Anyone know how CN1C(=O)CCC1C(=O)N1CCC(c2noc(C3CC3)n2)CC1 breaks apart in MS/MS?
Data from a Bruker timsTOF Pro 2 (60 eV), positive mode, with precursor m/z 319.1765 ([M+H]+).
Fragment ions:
70.0661 14
98.0606 100
126.1030 6
